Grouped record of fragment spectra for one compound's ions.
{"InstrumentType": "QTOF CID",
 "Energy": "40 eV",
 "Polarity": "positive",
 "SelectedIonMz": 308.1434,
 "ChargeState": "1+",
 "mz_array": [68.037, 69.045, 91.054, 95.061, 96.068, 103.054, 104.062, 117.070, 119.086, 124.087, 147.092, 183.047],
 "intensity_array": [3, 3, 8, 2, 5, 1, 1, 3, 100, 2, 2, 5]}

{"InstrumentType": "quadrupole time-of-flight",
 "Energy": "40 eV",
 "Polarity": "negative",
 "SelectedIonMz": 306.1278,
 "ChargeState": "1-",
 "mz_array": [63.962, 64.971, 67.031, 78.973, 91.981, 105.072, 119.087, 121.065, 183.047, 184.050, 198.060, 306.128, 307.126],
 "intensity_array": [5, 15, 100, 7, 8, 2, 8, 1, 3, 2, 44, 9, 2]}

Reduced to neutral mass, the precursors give 307.1361 from 308.1434 as [M+H]+; 307.1351 from 306.1278 as [M-H]-.
FORMULA	C15H21N3O2S
FRAGMENTS	from the [M+H]+ precursor, 183.047 C9H11O2S+, 119.086 C9H11+, 117.070 C9H9+, 96.068 C5H8N2+
SMILES	c1(C)cc(C)cc(C)c1S(=O)(=O)NCCCn1ccnc1
